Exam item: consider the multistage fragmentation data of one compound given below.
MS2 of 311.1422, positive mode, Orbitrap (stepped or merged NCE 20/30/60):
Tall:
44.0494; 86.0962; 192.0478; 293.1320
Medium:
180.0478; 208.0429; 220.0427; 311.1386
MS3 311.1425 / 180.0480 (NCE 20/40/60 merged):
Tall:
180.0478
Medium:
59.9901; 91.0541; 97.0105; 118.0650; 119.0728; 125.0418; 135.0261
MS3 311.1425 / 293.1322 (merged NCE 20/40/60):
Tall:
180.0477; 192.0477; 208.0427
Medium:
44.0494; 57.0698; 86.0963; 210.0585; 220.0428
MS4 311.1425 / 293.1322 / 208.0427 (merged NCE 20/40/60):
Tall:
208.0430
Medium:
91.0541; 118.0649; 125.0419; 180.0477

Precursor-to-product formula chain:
C15H23N2O3S+, minus C6H13NO2 gives C9H10NOS+
C15H23N2O3S+, minus H2O gives C15H21N2O2S+, minus C5H11N gives C10H10NO2S+
Determine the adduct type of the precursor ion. [M+H]+
Neutral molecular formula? C15H22N2O3S
Give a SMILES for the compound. CCCCNCC(=O)Nc1sc2c(c1C(=O)O)CCCC2
